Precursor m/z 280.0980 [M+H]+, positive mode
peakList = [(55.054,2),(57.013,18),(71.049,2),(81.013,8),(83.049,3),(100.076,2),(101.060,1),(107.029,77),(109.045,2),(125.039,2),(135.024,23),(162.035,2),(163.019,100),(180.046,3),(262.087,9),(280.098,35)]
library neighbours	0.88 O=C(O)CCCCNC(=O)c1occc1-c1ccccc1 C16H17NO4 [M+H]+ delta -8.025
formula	C14H14FNO4
neutral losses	H2O (water) to 262.087
diagnostic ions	109.045 = fluorobenzyl
smiles	O=C(NC1(CO)CCOC1)c1cc(F)cc2ccoc12
instrument	Orbitrap ID-X, MSn scans merged into one pseudo-MS2
collision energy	merged NCE 20/30/40/60
